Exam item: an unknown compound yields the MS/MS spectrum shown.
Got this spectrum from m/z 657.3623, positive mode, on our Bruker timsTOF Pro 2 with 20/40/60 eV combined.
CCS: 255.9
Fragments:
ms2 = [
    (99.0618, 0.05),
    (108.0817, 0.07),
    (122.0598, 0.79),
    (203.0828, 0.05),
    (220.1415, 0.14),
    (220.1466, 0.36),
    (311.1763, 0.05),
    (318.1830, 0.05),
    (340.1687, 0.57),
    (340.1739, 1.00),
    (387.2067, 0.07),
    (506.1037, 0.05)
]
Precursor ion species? [2M+Na]+
Monoisotopic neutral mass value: 317.1852
Formula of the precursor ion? C32H46N10NaO4+
Major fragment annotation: 340.1739 C16H23N5NaO2+, 220.1466 C12H18N3O+, 122.0598 C7H8NO+
The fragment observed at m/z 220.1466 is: C12H18N3O+
Which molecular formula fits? C16H23N5O2
Compute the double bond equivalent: 8
Predicted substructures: amide, tertiary amine, piperazine
Chemical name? 1-(1,5-dimethyl-1H-pyrrole-2-carbonyl)-4-[(5-ethyl-1,2,4-oxadiazol-3-yl)methyl]piperazine
Structure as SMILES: CCc1nc(CN2CCN(C(=O)c3ccc(C)n3C)CC2)no1
